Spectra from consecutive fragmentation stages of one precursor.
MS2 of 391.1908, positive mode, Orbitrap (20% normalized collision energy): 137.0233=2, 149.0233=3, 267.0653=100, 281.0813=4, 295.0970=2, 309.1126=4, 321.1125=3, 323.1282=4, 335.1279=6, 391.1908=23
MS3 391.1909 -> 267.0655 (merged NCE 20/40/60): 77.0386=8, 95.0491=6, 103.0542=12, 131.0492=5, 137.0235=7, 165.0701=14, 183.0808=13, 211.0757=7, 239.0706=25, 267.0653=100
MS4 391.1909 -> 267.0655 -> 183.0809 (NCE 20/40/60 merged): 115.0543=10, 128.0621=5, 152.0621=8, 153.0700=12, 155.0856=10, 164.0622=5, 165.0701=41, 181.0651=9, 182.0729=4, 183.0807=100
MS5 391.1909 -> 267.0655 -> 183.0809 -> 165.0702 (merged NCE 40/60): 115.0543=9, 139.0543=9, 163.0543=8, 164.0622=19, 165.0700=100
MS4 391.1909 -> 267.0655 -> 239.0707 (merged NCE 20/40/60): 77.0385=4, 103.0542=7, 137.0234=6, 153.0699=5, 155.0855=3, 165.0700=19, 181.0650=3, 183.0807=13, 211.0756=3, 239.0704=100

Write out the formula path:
C25H27O4+ -(C9H16)-> C16H11O4+ -(CO)-> C15H11O3+
1. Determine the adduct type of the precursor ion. [M+H]+
2. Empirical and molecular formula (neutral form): C25H26O4
3. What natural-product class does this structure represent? Shikimates and Phenylpropanoids / Isoflavonoids
4. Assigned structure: c1oc2cc(O)ccc2c(=O)c1-c1ccc(O)c(CC=C(C)CCC=C(C)C)c1
5. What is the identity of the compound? Corylifol A
